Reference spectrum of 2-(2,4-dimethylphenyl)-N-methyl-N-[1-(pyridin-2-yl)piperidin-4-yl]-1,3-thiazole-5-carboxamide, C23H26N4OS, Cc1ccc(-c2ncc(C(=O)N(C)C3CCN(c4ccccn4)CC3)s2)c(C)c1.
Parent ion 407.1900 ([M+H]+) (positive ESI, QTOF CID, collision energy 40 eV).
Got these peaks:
{"Mz": [78.0341, 107.0606, 133.0765, 161.1078, 188.0533, 190.0509, 216.0481],
 "y": [4, 100, 11, 34, 34, 2, 13],
 "ion": ["C5H4N+", "C6H7N2+", "C8H9N2+", "C10H13N2+", "C11H10NS+", "", "C12H10NOS+"]}
Collision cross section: 208.5
